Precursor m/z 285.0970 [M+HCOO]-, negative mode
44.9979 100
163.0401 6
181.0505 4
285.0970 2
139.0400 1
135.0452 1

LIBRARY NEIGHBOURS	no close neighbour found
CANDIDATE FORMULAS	C7H17ClN4O3 (-0.5 ppm), C13H17FOS (+1.6 ppm), C12H16O5 (-4.1 ppm), C8H12F4N4 (-4.2 ppm); 6 CHNOPSFCl formulas within 5 ppm
FORMULA	C12H16O5
PRECURSOR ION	C13H17O7-
FRAGMENTS	181.0505 C9H9O4-, 163.0401 C9H7O3-
GROUPS	ketone, alcohol, epoxide
SMILES	CC(C)(O)C1OC1C1=CC(=O)C2(C)OC2C1O
NAME	Acremine I
REPORTED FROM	Acremonium byssoides
INSTRUMENT	Orbitrap ID-X
COLLISION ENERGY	NCE 20
